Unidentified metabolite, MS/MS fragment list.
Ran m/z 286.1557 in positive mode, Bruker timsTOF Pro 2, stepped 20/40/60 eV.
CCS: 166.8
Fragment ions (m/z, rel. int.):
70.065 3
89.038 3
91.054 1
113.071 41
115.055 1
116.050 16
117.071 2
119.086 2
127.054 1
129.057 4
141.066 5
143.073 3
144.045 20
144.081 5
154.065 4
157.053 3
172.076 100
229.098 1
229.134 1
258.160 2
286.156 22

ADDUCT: [M+H]+
NEUTRAL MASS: 285.1477
PRECURSOR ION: C16H20N3O2+
FRAGMENTS: 172.076 C11H10NO+; 144.081 C10H10N+; 144.045 C9H6NO+; 116.050 C8H6N+; 113.071 C5H9N2O+
FORMULA: C16H19N3O2
RDBE: 9
GROUPS: amide, lactam, benzene ring, indole, piperazine
SMILES: CCn1c(C(=O)N2CC(=O)NC(C)C2)cc2ccccc21
